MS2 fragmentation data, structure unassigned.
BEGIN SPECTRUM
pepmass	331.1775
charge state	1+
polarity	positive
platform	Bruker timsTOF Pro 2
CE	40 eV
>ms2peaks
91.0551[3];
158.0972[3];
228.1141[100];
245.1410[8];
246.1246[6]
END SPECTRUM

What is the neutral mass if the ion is [M+H]+? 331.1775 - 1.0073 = 330.1702 Da.
Accurate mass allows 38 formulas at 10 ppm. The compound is C17H22N4O3 (+3.1 ppm, 9 rings plus double bonds).
Which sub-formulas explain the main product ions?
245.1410 C13H17N4O+, loss of C4H6O2
228.1141 C13H14N3O+, loss of C4H9NO2
The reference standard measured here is methyl 3-({5-methyl-1-[2-(propan-2-yl)phenyl]-1H-1,2,4-triazol-3-yl}formamido)propanoate, C17H22N4O3, COC(=O)CCNC(=O)c1nc(C)n(-c2ccccc2C(C)C)n1.
